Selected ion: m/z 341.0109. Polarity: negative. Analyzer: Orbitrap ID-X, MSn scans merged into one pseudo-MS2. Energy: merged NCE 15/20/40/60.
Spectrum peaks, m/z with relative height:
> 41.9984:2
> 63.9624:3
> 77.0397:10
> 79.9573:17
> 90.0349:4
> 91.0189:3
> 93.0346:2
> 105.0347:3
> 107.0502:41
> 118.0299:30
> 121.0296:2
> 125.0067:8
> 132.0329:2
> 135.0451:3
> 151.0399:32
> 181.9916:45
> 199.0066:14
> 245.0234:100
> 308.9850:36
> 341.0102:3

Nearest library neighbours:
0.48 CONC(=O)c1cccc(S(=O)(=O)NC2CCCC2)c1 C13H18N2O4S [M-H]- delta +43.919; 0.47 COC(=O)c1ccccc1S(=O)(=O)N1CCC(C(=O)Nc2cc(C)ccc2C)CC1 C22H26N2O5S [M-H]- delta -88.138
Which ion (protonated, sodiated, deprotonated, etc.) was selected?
[M-H]-
Candidate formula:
C12H11ClN4O4S
Exercise: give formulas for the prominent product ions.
308.9850 C11H6ClN4O3S-, 181.9916 C7H4NO3S-, 125.0067 C6H5OS-, 107.0502 C7H7O-, 79.9573 O3S-, 77.0397 C6H5-, 63.9624 O2S-
Neutral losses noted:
CH4O (methanol) to 308.9850
Structure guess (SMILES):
COC(=O)c1ccccc1S(=O)(=O)NNc1ccc(Cl)nn1
